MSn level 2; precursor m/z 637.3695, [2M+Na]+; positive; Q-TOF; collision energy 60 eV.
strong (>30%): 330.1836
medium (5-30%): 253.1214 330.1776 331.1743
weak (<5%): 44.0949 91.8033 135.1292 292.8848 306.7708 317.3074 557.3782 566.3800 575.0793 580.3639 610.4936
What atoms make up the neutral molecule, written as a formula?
C16H25N3O3
